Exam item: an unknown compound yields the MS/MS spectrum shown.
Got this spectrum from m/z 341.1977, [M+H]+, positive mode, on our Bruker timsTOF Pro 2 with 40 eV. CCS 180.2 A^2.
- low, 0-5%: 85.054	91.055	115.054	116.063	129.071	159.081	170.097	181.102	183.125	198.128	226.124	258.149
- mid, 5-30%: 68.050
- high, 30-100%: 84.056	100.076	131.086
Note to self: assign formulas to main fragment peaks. 183.125 C8H15N4O+, 131.086 C10H11+, 100.076 C5H10NO+, 84.056 C3H6N3+, 68.050 C4H6N+. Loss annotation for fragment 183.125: C11H10O. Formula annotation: C19H24N4O2. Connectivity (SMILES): COC1CC(c2nncn2C)N(C(=O)Cc2ccc3c(c2)CCC3)C1.
